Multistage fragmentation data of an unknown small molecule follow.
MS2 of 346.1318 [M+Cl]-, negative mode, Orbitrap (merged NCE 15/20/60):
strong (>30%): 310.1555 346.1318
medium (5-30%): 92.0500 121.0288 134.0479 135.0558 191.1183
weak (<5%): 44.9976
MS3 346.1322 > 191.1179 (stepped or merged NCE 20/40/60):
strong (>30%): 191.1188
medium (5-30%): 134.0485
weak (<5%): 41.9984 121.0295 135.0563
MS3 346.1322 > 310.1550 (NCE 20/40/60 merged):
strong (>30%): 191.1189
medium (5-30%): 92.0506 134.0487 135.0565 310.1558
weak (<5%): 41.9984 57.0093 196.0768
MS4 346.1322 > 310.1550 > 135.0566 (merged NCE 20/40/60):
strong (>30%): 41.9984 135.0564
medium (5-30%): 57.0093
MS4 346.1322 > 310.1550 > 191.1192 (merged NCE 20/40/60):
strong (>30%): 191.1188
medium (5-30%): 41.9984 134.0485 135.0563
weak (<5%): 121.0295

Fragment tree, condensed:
C18H21ClN3O2- -(C7H6ClNO)-> C11H15N2O-
C18H21ClN3O2- -(ClH)-> C18H20N3O2- -(C11H13NO)-> C7H7N2O-
C18H21ClN3O2- -(ClH)-> C18H20N3O2- -(C7H5NO)-> C11H15N2O-
{"formula": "C18H21N3O2", "smiles": "c1cccc(NC(=O)NN(C(=O)c2ccccc2)C(C)(C)C)c1"}
